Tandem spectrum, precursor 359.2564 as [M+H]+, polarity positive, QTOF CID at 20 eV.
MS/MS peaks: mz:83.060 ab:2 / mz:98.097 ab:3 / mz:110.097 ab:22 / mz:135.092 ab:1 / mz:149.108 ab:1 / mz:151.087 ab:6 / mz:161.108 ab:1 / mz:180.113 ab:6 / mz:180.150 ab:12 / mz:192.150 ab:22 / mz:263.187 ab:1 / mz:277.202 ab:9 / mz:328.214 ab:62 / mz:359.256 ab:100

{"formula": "C19H30N6O", "smiles": "CC(C)c1cc(C(=O)NCC2CCCN(C)C2c2ccnn2C)n(C)n1"}
